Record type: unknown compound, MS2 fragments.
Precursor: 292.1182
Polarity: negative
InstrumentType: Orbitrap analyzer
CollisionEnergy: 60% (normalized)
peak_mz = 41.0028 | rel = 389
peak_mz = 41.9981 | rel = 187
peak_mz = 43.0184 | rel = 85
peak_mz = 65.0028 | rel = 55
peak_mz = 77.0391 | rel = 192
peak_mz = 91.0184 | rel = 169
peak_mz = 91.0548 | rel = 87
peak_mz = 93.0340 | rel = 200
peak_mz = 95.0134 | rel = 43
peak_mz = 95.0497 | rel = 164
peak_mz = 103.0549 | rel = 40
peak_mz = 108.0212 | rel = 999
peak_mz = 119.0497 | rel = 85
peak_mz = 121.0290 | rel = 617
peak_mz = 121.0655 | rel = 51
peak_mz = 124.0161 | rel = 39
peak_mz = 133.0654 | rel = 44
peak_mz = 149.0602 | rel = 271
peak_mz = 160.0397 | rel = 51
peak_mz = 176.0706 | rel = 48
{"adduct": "[M-H]-", "formula": "C15H19NO5", "smiles": "CC(C)C(NC(=O)c1ccc2c(c1)OCCCO2)C(=O)O"}
